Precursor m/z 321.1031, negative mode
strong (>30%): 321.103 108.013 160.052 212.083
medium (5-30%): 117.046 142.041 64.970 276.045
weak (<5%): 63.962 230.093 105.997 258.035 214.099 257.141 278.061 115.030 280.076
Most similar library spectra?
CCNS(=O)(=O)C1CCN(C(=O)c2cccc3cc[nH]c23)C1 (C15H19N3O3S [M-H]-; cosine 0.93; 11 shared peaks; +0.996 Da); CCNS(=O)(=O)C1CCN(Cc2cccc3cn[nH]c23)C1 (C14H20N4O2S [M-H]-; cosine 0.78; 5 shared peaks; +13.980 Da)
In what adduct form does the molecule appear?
[M-H]-
Which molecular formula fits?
C14H18N4O3S
Which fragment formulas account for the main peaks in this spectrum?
212.083 C12H10N3O-; 160.052 C8H6N3O-; 142.041 C8H4N3-; 117.046 C7H5N2-; 108.013 C2H6NO2S-
Note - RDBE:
8
Groups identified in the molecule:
amide; sulfonamide; benzene ring; pyrrolidine; pyrazole
Molecular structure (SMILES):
O=S(=O)(NCC)C1CCN(C(=O)c2cccc3cn[nH]c23)C1
Which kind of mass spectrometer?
Bruker timsTOF Pro 2
CE:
stepped 20/40/60 eV
Collision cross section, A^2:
168.5
